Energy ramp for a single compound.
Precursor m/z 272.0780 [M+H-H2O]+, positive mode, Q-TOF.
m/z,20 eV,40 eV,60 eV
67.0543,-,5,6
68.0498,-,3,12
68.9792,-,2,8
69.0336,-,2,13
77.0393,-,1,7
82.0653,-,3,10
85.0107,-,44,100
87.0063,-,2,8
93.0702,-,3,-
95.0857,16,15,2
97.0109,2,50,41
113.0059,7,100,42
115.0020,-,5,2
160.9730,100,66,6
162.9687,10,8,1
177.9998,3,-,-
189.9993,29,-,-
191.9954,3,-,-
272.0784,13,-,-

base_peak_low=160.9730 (C5H5O2S2+); base_peak_high=85.0107 (C4H5S+)
FRAGMENTS	189.9993 C6H8NO2S2+, 160.9730 C5H5O2S2+, 97.0109 C5H5S+, 95.0857 C7H11+, 85.0107 C4H5S+, 82.0653 C5H8N+, 69.0336 C4H5O+, 68.0498 C4H6N+
FORMULA	C12H19NO3S2
SMILES	N(CC1CCCCC1O)S(=O)(=O)c1ccc(C)s1
